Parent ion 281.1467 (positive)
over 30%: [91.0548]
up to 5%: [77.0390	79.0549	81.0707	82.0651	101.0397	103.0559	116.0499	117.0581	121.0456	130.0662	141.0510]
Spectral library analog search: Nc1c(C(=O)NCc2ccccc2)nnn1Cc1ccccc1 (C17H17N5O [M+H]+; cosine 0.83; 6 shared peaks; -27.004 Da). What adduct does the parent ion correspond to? [M+H-CH3OH]+. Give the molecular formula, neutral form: C16H22F2N2O2. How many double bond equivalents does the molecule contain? 6. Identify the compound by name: N-(2,2-difluoro-1-phenylethyl)-4-methoxy-4-methylpiperidine-1-carboxamide. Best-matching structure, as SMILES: COC1(C)CCN(C(=O)NC(c2ccccc2)C(F)F)CC1. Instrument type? Bruker timsTOF Pro 2. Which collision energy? 60 eV. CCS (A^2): 162.6.
